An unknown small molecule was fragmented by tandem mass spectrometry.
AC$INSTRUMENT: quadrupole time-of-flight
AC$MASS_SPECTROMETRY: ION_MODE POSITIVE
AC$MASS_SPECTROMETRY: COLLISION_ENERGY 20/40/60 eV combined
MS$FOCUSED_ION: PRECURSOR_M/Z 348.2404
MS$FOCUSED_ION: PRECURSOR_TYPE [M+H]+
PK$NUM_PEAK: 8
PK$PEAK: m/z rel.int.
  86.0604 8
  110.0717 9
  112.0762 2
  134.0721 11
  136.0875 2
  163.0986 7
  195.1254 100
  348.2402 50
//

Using [M+H]+, the arithmetic 348.2404 - 1.0073 gives 347.2331 Da for M.
The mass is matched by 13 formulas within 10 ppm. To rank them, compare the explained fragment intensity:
C18H29N5O2 +2.9 ppm, 100%
C15H30FN5O3 -0.4 ppm, 98%
C16H34N3O3P -1.9 ppm, 98%
C13H30ClN9 +5.3 ppm, 86%
Record: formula C18H29N5O2; mass accuracy +2.9 ppm; RDBE 7; chosen by fragment support.
With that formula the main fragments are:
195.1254 C9H15N4O+, loss of C9H15NO
163.0986 C8H11N4+, loss of C10H19NO2
134.0721 C7H8N3+, loss of C11H22N2O2
110.0717 C5H8N3+, loss of C13H22N2O2
86.0604 C4H8NO+, loss of C14H22N4O
Proposed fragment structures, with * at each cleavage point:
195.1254 *CN1CC(OC)CC1c1nc(C)n[nH]1
163.0986 *CN1CC(*)CC1c1nc(C)n[nH]1
110.0717 *CC(*)c1nc(C)n[nH]1
It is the C18H29N5O2 compound drawn as COC1CC(c2nc(C)n[nH]2)N(CC(=O)N(C2CCCC2)C2CC2)C1.
